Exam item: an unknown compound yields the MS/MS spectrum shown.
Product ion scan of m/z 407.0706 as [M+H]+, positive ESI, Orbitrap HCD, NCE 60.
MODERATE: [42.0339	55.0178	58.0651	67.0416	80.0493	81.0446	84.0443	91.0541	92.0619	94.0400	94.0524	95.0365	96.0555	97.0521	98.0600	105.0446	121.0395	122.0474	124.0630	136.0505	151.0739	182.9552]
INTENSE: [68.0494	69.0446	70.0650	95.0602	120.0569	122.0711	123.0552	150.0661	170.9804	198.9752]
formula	C17H19BrN4O3
smiles	CC(Oc1ccc(Br)cc1)C(=O)Nc1cnn(CC(=O)NC2CC2)c1
